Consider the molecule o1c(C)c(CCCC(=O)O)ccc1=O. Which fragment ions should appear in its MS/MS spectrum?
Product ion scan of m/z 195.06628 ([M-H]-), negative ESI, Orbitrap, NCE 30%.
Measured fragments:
- big peaks (above 30% of base peak): 41.00312 / 109.06580 / 151.07631
- mid-size peaks (5-30%): 59.01368 / 107.08657 / 123.04511 / 135.04509 / 153.05560
